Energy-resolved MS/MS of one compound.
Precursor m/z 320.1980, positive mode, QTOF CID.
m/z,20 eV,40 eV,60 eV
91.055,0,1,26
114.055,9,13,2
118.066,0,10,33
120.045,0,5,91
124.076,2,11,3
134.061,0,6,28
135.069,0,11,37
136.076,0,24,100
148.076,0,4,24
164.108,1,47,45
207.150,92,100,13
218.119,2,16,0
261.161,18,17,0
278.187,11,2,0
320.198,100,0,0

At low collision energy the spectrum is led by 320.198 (C17H26N3O3+); at high energy, 136.076 (C8H10NO+) takes over.
Question: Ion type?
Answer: [M+H]+
Question: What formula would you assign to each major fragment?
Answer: 278.187 C15H24N3O2+, 261.161 C15H21N2O2+, 218.119 C13H16NO2+, 207.150 C12H19N2O+, 164.108 C10H14NO+, 148.076 C9H10NO+, 136.076 C8H10NO+, 135.069 C8H9NO+
Question: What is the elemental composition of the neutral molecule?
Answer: C17H25N3O3
Question: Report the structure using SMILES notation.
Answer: CCOc1ccccc1N1CCN(C(=O)CCNC(C)=O)CC1
